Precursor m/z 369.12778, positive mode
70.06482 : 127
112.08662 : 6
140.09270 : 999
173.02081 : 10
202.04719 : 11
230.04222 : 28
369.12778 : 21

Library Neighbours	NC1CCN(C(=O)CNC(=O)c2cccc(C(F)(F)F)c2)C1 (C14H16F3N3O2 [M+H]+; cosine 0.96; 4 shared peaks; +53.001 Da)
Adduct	[M+H]+
Candidate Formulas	C13H20N8OS2 (+1.0 ppm), C15H15F3N6O2 (-1.0 ppm), C17H27ClF2S2 (-1.6 ppm), C13H25F4O3PS (+1.9 ppm), C19H23Cl2FN2 (-4.7 ppm); 62 CHNOPSFCl formulas within 5 ppm
Formula	C15H15F3N6O2
Fragments	140.09270 C5H10N5+, 70.06482 C4H8N+
Diagnostic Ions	70.06482 = pyrrolinium (proline/pyrrolidine immonium)
Groups	amide, benzene ring, pyrrolidine, trifluoromethyl
Smiles	O=C(NCC(=O)N1CCCC1c1nn[nH]n1)c1ccc(C(F)(F)F)cc1
Instrument	Orbitrap ID-X
Collision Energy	NCE 15%
